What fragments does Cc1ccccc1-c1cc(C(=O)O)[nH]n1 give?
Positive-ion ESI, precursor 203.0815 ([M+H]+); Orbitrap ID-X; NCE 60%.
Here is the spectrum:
mass_to_charge:90.046; ab:53; id:C7H6+ | mass_to_charge:91.054; ab:159; id:C7H7+ | mass_to_charge:95.049; ab:136 | mass_to_charge:103.054; ab:999 | mass_to_charge:105.070; ab:72 | mass_to_charge:116.050; ab:58 | mass_to_charge:117.057; ab:233 | mass_to_charge:127.054; ab:56 | mass_to_charge:128.050; ab:82; id:C9H6N+ | mass_to_charge:128.062; ab:472 | mass_to_charge:129.070; ab:106 | mass_to_charge:130.065; ab:494 | mass_to_charge:140.050; ab:71; id:C10H6N+ | mass_to_charge:145.065; ab:81 | mass_to_charge:155.060; ab:75; id:C10H7N2+ | mass_to_charge:203.082; ab:125; id:C11H11N2O2+
